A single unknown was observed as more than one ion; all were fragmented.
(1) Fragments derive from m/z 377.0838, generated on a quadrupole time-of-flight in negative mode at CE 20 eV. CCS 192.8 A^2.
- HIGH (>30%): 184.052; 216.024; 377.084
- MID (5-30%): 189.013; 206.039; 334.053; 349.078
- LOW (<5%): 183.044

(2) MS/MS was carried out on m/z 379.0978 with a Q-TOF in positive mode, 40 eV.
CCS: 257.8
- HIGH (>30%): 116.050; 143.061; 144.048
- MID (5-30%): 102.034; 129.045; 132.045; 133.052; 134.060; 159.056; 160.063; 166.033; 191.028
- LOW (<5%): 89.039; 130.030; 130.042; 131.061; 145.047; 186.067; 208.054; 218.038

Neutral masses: 378.0911 from 377.0838 as [M-H]-; 378.0905 from 379.0978 as [M+H]+.
{"formula": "C18H14N6O2S", "fragments": "from the [M+H]+ precursor, 208.054 C9H10N3OS+; 191.028 C9H7N2OS+; 129.045 C8H5N2+; 102.034 C7H4N+; 89.039 C7H5+", "smiles": "c1cc(OC)cc(-c2nsc(NC(=O)c3ccccc3-n3ccnn3)n2)c1"}
